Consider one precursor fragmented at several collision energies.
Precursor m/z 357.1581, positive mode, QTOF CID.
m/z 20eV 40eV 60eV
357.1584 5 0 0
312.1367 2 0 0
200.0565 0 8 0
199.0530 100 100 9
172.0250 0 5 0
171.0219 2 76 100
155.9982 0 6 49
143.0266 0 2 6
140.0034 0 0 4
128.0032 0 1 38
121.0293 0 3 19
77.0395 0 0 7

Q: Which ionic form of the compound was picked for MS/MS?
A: [M+H]+
Q: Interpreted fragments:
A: 199.0530 C10H12ClO2+; 155.9982 C7H5ClO2+; 128.0032 C6H5ClO+; 121.0293 C7H5O2+
Q: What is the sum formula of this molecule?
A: C17H25ClN2O4
Q: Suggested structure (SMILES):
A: CCOc1cc(CN2CCCC2(COC)C(N)=O)cc(Cl)c1OC
Q: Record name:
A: 1-[(3-chloro-5-ethoxy-4-methoxyphenyl)methyl]-2-(methoxymethyl)pyrrolidine-2-carboxamide
